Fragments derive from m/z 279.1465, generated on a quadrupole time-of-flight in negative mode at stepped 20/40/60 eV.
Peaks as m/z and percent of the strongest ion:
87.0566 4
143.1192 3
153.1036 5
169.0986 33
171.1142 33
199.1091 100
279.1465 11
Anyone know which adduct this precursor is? [M-H]-. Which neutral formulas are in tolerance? C13H20N4O3 (+0.8 ppm), C12H25ClN2O3 (-5.7 ppm), C11H17FN8 (-8.0 ppm); 12 CHNOPSFCl formulas within 10 ppm. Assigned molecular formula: C13H20N4O3. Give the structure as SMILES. CN(Cc1ncc[nH]1)C(=O)CN1CCCCC(O)C1=O. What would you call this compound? 2-(3-hydroxy-2-oxoazepan-1-yl)-N-[(1H-imidazol-2-yl)methyl]-N-methylacetamide.
